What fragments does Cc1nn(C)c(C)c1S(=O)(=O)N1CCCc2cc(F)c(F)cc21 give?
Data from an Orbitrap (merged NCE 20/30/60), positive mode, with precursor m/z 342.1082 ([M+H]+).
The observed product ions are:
    mass_to_charge: 42.034; h: 3; label: C2H4N+
    mass_to_charge: 56.049; h: 24; label: C3H6N+
    mass_to_charge: 66.034; h: 5
    mass_to_charge: 94.065; h: 9; label: C6H8N+
    mass_to_charge: 95.060; h: 6; label: C5H7N2+
    mass_to_charge: 109.076; h: 22; label: C6H9N2+
    mass_to_charge: 110.084; h: 100; label: C6H10N2+
    mass_to_charge: 111.091; h: 14; label: C6H11N2+
    mass_to_charge: 125.071; h: 3
    mass_to_charge: 126.079; h: 5
    mass_to_charge: 154.046; h: 4; label: C8H6F2N+
    mass_to_charge: 168.062; h: 33; label: C9H8F2N+
    mass_to_charge: 169.070; h: 77
    mass_to_charge: 173.038; h: 28; label: C6H9N2O2S+
    mass_to_charge: 175.054; h: 39; label: C6H11N2O2S+
    mass_to_charge: 342.108; h: 63; label: C15H18F2N3O2S+
